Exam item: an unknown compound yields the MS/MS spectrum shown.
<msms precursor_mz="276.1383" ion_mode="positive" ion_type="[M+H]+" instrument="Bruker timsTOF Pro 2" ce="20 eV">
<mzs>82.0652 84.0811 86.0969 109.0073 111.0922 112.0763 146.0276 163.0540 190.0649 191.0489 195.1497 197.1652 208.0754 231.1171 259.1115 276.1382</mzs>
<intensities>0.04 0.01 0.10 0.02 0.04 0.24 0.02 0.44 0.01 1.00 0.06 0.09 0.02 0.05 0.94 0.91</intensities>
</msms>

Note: [M+H]+ assumed; M = 276.1383 - 1.0073 = 275.1310 Da.
There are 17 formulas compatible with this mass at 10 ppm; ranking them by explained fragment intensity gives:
C11H21N3O3S +2.4 ppm, 99%
C9H15F2N7O +1.5 ppm, 95%
C19H17NO 0.0 ppm, 93%
C11H18F5NO +0.6 ppm, 83%
The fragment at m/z 197.1652 argues against C9H15F2N7O, since only C11H21N3O3S gives a fit, namely C11H21N2O+.
The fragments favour C11H21N3O3S (+2.4 ppm; RDBE 3).
Fragment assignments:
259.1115 C11H19N2O3S+, loss of ammonia (H3N)
191.0489 C6H11N2O3S+, loss of C5H11N
163.0540 C5H11N2O2S+, loss of C6H11NO
112.0763 C6H10NO+, loss of C5H12N2O2S
86.0969 C5H12N+, loss of C6H10N2O3S
Fragment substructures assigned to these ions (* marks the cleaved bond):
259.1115 *S(=O)(=O)N1CCC(C(=O)NC2CCCC2)CC1
191.0489 *C(=O)C1CCN(S(N)(=O)=O)CC1
163.0540 *C1CCN(S(N)(=O)=O)CC1
112.0763 *C(=O)NC1CCCC1
So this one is N-cyclopentyl-1-sulfamoylpiperidine-4-carboxamide, C11H21N3O3S, with SMILES NS(=O)(=O)N1CCC(C(=O)NC2CCCC2)CC1.
